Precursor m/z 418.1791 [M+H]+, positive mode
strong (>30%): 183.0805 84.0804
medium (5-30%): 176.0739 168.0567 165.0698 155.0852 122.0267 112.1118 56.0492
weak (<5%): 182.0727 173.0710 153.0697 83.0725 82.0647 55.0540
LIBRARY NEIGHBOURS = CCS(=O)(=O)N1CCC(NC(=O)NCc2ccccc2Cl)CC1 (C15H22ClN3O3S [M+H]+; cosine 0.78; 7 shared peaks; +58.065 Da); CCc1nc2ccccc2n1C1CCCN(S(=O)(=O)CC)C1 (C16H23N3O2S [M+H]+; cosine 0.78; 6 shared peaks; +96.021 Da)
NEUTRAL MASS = 417.1722
FORMULA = C21H27N3O4S
DIAGNOSTIC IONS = 84.0804 = tetrahydropyridinium (piperidine type)
SMILES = CCS(=O)(=O)N1CCC(NC(=O)NCc2cccc(Oc3ccccc3)c2)CC1
INSTRUMENT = Orbitrap ID-X
COLLISION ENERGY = NCE 60
